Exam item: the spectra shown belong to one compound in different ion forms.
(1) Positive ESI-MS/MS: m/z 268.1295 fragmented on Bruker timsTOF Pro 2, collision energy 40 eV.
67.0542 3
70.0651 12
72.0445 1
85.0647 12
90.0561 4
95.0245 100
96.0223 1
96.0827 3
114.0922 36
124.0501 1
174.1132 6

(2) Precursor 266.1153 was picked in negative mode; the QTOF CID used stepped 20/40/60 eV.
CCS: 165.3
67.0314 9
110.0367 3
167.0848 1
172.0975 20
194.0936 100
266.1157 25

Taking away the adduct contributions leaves 267.1222 from 268.1295 as [M+H]+; 267.1226 from 266.1153 as [M-H]-.
- What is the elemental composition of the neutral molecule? C12H17N3O4
- Main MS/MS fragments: from the [M-H]- precursor, 194.0936 C9H12N3O2-; 172.0975 C8H14NO3-; 67.0314 C3H3N2-
- Which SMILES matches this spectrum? O=C(O)CCN(CC1CCCO1)C(=O)c1cn[nH]c1
- Compound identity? 3-{N-[(oxolan-2-yl)methyl]-1-(1H-pyrazol-4-yl)formamido}propanoic acid
